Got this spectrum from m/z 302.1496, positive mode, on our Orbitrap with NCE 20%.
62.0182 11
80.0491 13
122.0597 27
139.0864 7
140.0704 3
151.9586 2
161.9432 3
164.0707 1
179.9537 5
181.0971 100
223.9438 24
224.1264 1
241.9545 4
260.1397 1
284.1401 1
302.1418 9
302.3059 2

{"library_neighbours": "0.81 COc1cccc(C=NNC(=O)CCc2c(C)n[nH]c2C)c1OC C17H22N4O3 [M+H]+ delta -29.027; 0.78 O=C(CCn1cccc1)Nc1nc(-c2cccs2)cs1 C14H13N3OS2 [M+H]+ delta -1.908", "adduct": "[M+H]+", "formula": "C16H19N3O3", "groups": "amide, methoxy, benzene ring", "smiles": "n1(CCC(=O)Nc2cc(NC(C)=O)ccc2OC)cccc1", "name": "N-[5-(acetylamino)-2-methoxyphenyl]-3-(1H-pyrrol-1-yl)propanamide"}
